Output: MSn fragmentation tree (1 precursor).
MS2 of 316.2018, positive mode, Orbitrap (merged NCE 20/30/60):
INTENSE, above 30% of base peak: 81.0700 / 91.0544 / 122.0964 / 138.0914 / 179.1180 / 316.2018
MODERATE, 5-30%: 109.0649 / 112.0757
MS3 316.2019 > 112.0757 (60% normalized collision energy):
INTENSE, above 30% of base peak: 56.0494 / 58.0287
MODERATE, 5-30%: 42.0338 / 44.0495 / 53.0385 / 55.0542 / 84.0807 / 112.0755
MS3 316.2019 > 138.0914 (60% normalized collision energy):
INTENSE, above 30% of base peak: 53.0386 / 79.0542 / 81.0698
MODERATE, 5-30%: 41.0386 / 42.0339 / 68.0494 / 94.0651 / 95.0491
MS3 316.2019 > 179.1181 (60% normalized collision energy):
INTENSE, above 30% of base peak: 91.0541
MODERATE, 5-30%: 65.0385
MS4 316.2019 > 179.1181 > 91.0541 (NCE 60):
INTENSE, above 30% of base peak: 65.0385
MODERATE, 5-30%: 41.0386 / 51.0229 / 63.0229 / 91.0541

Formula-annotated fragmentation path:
C18H26N3O2+ -(C12H16N2O)-> C6H10NO+
C18H26N3O2+ -(C10H14N2O)-> C8H12NO+
C18H26N3O2+ -(C8H11NO)-> C10H15N2O+ -(C3H8N2O)-> C7H7+
What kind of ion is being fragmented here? [M+H]+. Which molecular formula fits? C18H25N3O2. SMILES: CN(Cc1ccccc1)C(=O)CNC(=O)C1CC12CCNCC2.
